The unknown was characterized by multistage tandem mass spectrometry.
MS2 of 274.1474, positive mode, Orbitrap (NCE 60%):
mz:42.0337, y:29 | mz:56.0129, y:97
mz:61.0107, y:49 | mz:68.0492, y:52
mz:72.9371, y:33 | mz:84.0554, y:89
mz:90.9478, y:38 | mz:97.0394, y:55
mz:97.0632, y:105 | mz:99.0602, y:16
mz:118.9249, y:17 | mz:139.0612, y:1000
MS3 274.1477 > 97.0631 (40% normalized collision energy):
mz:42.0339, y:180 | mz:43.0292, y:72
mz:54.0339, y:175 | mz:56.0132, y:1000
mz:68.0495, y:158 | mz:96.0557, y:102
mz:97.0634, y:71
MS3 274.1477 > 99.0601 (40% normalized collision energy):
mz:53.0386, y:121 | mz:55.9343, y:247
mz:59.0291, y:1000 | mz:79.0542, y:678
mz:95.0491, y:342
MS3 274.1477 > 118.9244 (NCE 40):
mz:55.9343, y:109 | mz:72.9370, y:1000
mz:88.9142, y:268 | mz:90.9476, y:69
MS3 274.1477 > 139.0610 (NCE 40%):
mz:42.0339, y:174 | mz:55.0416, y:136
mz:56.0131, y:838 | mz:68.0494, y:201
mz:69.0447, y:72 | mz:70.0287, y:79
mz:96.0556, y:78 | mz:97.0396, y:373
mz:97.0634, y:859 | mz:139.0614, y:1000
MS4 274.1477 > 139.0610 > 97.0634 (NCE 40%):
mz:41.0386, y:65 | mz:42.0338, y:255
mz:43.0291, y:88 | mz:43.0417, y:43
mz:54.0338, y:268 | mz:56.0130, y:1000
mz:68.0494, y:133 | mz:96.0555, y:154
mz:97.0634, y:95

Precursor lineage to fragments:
C11H18F2N5O+ -(C7H11F2N2O)-> C4H7N3+
C11H18F2N5O+ -(C5H10FN5O)-> C6H8F+
C11H18F2N5O+ -(C6H11F2N)-> C5H7N4O+ -(CNO)-> C4H7N3+
ADDUCT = [M+H]+
FORMULA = C11H17F2N5O
SMILES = FC1(F)CCC(NC(=O)NCc2cnnn2C)CC1
NAME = 1-(4,4-difluorocyclohexyl)-3-[(1-methyl-1H-1,2,3-triazol-5-yl)methyl]urea
